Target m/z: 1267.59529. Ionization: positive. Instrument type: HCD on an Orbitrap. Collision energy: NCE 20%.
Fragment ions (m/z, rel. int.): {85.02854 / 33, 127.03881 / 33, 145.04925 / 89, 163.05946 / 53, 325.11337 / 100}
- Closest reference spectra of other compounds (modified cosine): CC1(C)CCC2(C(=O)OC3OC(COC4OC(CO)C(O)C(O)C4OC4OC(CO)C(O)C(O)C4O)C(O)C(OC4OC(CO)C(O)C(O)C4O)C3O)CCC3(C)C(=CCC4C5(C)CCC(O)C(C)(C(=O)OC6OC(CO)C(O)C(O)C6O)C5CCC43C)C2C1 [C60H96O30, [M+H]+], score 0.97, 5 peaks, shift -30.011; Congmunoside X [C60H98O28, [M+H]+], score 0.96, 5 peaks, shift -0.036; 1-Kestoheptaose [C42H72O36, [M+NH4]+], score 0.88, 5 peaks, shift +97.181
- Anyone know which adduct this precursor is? [M+H]+
- Based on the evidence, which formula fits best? C59H94O29
- Name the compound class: Lipids and lipid-like molecules > Prenol lipids > Terpene glycosides
- Predicted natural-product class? Terpenoids; Triterpenoids; Oleanane triterpenoids
- Write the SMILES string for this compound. CC1(C)CCC2(C(=O)OC3OC(COC4OC(CO)C(O)C(O)C4OC4OC(CO)C(O)C(O)C4O)C(O)C(OC4OC(CO)C(O)C(O)C4O)C3O)CCC3(C)C(=CCC4C5(C)CCC(OC6OCC(O)C(O)C6O)C(C)(C(=O)O)C5CCC43C)C2C1
- Source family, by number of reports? Caryophyllaceae
